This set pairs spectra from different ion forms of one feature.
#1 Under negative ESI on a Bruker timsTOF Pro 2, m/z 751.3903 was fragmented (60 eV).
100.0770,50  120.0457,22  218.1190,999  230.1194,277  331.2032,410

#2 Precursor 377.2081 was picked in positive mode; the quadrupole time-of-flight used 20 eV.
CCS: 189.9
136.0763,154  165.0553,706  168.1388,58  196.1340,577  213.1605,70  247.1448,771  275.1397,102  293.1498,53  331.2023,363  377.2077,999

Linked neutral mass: 376.1988 from 751.3903 as [2M-H]-; 376.2008 from 377.2081 as [M+H]+
1. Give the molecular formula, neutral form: C20H28N2O5
2. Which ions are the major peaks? from the [2M-H]- precursor, 331.2032 C19H27N2O3-; 230.1194 C14H16NO2-; 218.1190 C13H16NO2-; 100.0770 C5H10NO-
3. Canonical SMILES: COc1ccc(C(NC(=O)C2CCCN(C(=O)C(C)(C)C)C2)C(=O)O)cc1
4. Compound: 2-{[1-(2,2-dimethylpropanoyl)piperidin-3-yl]formamido}-2-(4-methoxyphenyl)acetic acid
